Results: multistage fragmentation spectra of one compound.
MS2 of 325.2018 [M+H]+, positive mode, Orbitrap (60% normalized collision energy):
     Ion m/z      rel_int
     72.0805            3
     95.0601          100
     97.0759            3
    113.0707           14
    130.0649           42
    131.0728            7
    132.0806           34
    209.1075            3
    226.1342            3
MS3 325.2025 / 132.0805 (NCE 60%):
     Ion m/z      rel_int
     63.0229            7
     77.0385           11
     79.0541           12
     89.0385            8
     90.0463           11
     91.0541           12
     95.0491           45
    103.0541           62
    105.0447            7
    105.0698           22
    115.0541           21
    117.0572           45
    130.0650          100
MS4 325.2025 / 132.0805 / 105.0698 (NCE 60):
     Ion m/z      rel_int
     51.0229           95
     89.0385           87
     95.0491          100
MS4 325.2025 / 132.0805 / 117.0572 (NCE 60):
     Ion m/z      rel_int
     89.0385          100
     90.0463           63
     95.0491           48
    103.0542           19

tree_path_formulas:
C19H25N4O+, minus C10H15N3O gives C9H10N+, minus CHN gives C8H9+
C19H25N4O+, minus C10H15N3O gives C9H10N+, minus CH3 gives C8H7N+
{"formula": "C19H24N4O", "smiles": "Cc1cc(CN2Cc3ccccc3CC2C(=O)N2CCCC2)n[nH]1"}
